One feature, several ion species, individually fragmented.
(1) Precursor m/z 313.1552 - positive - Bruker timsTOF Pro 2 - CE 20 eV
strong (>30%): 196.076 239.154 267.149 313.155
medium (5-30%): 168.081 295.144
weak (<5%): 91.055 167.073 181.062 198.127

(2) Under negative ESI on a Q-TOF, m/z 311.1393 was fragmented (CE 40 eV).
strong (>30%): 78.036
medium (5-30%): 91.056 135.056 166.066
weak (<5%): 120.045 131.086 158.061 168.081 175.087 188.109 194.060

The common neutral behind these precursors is 312.1479 from 313.1552 as [M+H]+; 312.1466 from 311.1393 as [M-H]-.
Formula: C18H20N2O3
Fragments: from the [M+H]+ precursor, 295.144 C18H19N2O2+, 267.149 C17H19N2O+, 239.154 C16H19N2+
Smiles: O=C(O)c1cc(C(=O)N(C)C(CC)Cc2ccccc2)ccn1
